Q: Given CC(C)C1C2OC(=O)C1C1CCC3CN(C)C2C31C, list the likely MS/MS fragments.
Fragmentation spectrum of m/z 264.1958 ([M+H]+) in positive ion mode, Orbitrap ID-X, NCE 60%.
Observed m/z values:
(44.0492, 28)[C2H6N+] (70.0646, 16)[C4H8N+] (81.0694, 4)[C6H9+] (84.0803, 4) (93.0694, 4)[C7H9+] (95.0850, 5)[C7H11+] (105.0694, 9)[C8H9+] (107.0850, 5)[C8H11+] (108.0803, 5)[C7H10N+] (119.0850, 6)[C9H11+] (133.1007, 6)[C10H13+] (145.1006, 6)[C11H13+] (147.1163, 4)[C11H15+] (176.1431, 5)[C12H18N+] (218.1902, 10)[C15H24N+] (264.1958, 100)[C16H26NO2+]
